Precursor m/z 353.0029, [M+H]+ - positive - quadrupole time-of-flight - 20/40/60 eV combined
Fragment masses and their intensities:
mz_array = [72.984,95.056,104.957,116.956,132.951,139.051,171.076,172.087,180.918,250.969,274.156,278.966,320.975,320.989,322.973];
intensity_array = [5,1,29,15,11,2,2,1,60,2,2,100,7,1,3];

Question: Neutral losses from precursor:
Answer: CH4O (methanol) to 320.975; C3H6O2 (C3H6O2 (methyl acetate or propionic acid)) to 278.966
Question: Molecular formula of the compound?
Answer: C11H13ClN2O5S2
Question: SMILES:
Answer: COC(=O)CC1C(=O)NCCN1S(=O)(=O)c1ccc(Cl)s1
